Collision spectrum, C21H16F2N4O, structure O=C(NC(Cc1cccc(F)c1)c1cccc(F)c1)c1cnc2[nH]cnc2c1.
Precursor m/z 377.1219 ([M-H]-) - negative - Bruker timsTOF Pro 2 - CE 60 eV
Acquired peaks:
{"mz": 116.025, "i": 17} = C6H2N3-
{"mz": 117.033, "i": 100}
{"mz": 143.036, "i": 3} = C7H3N4-
{"mz": 267.069, "i": 8} = C14H8FN4O-
